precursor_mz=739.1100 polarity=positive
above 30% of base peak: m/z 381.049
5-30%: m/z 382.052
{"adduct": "[2M+Na]+", "formula": "C15H13F3N2O3S", "instrument": "Bruker timsTOF Pro 2", "collision_energy": "20/40/60 eV combined", "ccs": "294.1"}
